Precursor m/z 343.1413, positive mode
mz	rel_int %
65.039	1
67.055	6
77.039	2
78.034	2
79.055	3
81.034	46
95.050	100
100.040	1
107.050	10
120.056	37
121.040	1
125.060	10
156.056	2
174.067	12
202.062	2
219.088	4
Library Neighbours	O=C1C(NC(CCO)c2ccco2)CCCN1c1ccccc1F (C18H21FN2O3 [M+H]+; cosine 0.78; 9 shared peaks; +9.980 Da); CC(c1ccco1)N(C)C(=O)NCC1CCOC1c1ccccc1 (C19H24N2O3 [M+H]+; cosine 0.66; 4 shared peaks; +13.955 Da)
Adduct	[M+H]+
Neutral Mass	342.1328
Candidate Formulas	C16H26Cl2F2O (+3.4 ppm), C17H18N4O4 (+3.6 ppm), C14H20ClFN6O (-9.0 ppm), C7H19ClF4N8O (+9.9 ppm); 67 CHNOPSFCl formulas within 10 ppm
Formula	C17H18N4O4
Precursor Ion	C17H19N4O4+
Smiles	OCCC(NC(=O)CCc1nc(-c2ccccn2)no1)c1ccco1
Instrument	Bruker timsTOF Pro 2
Collision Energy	40 eV
Ccs	177.2
